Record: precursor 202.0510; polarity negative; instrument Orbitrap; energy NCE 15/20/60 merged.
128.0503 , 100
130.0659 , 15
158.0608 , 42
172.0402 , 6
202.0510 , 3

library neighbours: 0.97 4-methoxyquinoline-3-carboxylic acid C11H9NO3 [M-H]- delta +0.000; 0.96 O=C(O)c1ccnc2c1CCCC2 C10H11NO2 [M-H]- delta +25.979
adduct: [M-H]-
formula: C11H9NO3
precursor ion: C11H8NO3-
fragments: 158.0608 C10H8NO-, 130.0659 C9H8N-, 128.0503 C9H6N-
neutral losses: CO2 (carbon dioxide) to 158.0608
rdbe: 8
smiles: COc1cnc2ccccc2c1C(=O)O
